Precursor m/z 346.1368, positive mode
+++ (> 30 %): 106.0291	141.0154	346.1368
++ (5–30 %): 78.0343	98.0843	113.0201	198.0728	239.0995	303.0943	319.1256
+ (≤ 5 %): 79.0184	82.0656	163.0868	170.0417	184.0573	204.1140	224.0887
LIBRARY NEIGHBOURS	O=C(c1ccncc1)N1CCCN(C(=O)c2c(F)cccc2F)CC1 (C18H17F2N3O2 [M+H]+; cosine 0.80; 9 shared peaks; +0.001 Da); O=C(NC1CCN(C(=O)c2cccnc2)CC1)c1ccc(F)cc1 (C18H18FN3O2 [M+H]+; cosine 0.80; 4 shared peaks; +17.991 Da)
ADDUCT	[M+H]+
FORMULA	C18H17F2N3O2
FRAGMENTS	198.0728 C10H10F2NO+, 141.0154 C7H3F2O+, 113.0201 C6H3F2+, 106.0291 C6H4NO+, 78.0343 C5H4N+
GROUPS	amide, tertiary amine, nitrile, benzene ring, furan, aryl fluoride
SMILES	N#Cc1ccc(CN2CCCN(C(=O)c3ccc(F)cc3F)CC2)o1
INSTRUMENT	Bruker timsTOF Pro 2
COLLISION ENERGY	20/40/60 eV combined
CCS	177.7
